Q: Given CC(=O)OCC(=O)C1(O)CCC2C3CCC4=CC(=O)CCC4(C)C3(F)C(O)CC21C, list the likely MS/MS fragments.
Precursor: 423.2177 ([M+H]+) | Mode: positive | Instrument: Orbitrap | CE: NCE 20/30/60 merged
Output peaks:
strong (>30%): 423.2176 [C23H32FO6+] 43.0176 [C2H3O+] 239.1425 [C17H19O+]
medium (5-30%): 181.1015 143.0850 [C11H11+] 325.1795 [C21H25O3+] 121.0643 [C8H9O+] 265.1582 [C19H21O+]
